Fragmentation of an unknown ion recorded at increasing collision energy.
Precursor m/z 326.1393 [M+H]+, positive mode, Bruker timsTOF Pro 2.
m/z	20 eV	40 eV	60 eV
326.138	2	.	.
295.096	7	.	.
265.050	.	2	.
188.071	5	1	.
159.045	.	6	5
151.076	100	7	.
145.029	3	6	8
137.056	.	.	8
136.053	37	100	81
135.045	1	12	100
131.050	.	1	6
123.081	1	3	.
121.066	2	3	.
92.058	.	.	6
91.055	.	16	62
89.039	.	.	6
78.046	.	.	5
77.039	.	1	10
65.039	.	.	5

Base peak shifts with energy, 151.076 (C9H11O2+) first, then 135.045 (C8H7O2+) at the top of the ramp.
1. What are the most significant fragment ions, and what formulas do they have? 151.076 C9H11O2+, 136.053 C8H8O2+, 135.045 C8H7O2+, 91.055 C7H7+
2. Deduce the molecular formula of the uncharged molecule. C19H19NO4
3. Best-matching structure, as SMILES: COc1cccc(CN(C)C(=O)c2cc3ccccc3o2)c1OC
4. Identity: N-[(2,3-dimethoxyphenyl)methyl]-N-methyl-1-benzofuran-2-carboxamide
